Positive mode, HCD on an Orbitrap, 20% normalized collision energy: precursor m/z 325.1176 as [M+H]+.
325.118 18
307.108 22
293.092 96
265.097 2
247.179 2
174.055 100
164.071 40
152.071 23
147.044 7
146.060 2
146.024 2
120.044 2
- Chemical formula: C18H16N2O4
- Which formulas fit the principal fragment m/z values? 307.108 C18H15N2O3+; 293.092 C17H13N2O3+; 174.055 C10H8NO2+; 164.071 C9H10NO2+; 152.071 C8H10NO2+; 147.044 C9H7O2+
- What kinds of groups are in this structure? ester, amide, methoxy, benzene ring
- Molecule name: methyl 3-{[(5-methyl-1,2-benzisoxazol-3-yl)acetyl]amino}benzoate
- Structural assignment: O=C(Cc1noc2ccc(C)cc12)Nc1cccc(C(=O)OC)c1
